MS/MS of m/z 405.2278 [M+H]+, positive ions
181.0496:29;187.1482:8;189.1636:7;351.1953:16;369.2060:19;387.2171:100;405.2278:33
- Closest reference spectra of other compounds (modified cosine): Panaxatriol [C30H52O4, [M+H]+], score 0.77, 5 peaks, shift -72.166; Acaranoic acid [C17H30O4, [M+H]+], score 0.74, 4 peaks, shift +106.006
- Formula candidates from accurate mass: C16H32N6O4S (-0.1 ppm), C23H32O6 (+1.6 ppm), C16H35ClF2N4OS (+4.2 ppm), C22H27F3N4 (+4.3 ppm), C12H31F2N8O3P (-4.8 ppm); 42 CHNOPSFCl formulas within 5 ppm
- Write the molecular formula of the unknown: C23H32O6
- Key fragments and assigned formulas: 387.2171 C23H31O5+, 369.2060 C23H29O4+, 351.1953 C23H27O3+, 187.1482 C14H19+, 181.0496 C9H9O4+
- What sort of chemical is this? Benzofurans
- What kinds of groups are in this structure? aldehyde; phenol; alcohol; benzene ring
- Tentative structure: CC1CCC2C(C)(C)C(O)C(O)CC2(C)C12Cc1c(O)cc(CO)c(C=O)c1O2
- Identity: Mer NF5003B
- Name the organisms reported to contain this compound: Stachybotrys chartarum
- Which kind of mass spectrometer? Orbitrap ID-X
- Energy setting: NCE 15%
